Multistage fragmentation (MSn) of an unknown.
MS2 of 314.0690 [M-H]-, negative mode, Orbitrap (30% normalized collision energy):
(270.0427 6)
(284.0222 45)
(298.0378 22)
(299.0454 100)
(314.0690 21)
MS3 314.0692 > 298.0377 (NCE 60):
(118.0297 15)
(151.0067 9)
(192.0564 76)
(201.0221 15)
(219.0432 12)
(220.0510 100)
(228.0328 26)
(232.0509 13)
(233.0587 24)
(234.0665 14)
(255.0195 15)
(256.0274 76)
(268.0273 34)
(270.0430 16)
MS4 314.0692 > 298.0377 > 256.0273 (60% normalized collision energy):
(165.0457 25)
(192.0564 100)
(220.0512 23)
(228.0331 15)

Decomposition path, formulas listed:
C16H13ClN3O2- -(CH4)-> C15H9ClN3O2- -(C2H2O)-> C13H7ClN3O-
FORMULA: C16H14ClN3O2
CLASS: Diazanaphthalenes / Benzodiazines
SMILES: COc1cc2ncnc(Nc3cccc(Cl)c3)c2cc1OC
NAME: Tyrphostin
